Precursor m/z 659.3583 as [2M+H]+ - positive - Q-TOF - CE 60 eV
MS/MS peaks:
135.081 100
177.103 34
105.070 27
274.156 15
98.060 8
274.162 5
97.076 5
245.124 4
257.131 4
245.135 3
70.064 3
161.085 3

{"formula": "C18H23N3O3", "smiles": "CCC(=O)N1CCC(c2nc(Cc3cc(C)ccc3OC)no2)C1", "name": "1-(3-{3-[(2-methoxy-5-methylphenyl)methyl]-1,2,4-oxadiazol-5-yl}pyrrolidin-1-yl)propan-1-one"}
